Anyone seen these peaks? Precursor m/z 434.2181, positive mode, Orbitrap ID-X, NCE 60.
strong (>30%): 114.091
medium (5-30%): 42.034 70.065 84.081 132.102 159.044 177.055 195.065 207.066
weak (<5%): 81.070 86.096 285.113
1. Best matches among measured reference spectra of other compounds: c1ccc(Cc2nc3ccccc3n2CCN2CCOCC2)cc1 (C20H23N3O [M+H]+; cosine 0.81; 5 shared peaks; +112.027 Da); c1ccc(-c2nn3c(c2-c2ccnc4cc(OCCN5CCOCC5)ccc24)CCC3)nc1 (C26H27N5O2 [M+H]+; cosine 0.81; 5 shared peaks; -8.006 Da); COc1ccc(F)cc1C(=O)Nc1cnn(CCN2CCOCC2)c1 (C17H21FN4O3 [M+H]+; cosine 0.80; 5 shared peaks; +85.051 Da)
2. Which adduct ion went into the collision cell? [M+H]+
3. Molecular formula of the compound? C23H31NO7
4. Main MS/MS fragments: 195.065 C10H11O4+, 114.091 C6H12NO+, 70.065 C4H8N+
5. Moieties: ester, lactone, phenol, methoxy, tertiary amine, benzene ring, morpholine
6. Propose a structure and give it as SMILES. COc1c(C)c2c(c(O)c1CC=C(C)CCC(=O)OCCN1CCOCC1)C(=O)OC2
7. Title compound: mycophenolate mofetil
